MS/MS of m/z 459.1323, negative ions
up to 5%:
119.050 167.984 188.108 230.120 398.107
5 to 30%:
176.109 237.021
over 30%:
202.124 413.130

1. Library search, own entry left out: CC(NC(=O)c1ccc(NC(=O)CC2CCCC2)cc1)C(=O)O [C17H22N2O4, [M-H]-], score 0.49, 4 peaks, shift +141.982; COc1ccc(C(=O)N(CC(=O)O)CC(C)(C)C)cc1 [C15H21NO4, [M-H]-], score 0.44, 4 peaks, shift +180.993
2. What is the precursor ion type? [M+HCOO]-
3. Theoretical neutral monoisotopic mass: 414.1346
4. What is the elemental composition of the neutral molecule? C22H23ClN2O4
5. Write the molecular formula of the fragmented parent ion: C23H24ClN2O6-
6. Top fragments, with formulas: 413.130 C22H22ClN2O4-; 398.107 C21H19ClN2O4-; 230.120 C14H16NO2-; 202.124 C13H16NO-; 176.109 C11H14NO-; 167.984 C7H3ClNO2-; 119.050 C8H7O-
7. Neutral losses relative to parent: CH2O2 (formic acid from the adduct) to 413.130
8. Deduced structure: COc1ccc(N2C(=O)CC(N3CCC(c4ccc(O)cc4)CC3)C2=O)cc1Cl
9. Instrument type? Bruker timsTOF Pro 2
10. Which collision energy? 20/40/60 eV combined
11. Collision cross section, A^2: 207.0
